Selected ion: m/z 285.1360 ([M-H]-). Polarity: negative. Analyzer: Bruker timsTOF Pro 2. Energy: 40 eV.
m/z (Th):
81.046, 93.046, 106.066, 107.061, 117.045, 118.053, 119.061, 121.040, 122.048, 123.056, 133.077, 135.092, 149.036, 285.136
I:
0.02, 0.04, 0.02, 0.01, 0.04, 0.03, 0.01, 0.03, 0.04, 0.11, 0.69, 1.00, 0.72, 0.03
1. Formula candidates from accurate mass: C15H18N4O2 (+1.1 ppm), C14H22O6 (+5.7 ppm), C11H24ClFN2O3 (-9.3 ppm), C13H17F3N4 (+9.6 ppm); 24 CHNOPSFCl formulas within 10 ppm
2. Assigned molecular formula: C15H18N4O2
3. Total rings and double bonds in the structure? 9
4. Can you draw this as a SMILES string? Cc1cc(NC(=O)c2cnn3c2CC(C)CC3)c[nH]c1=O
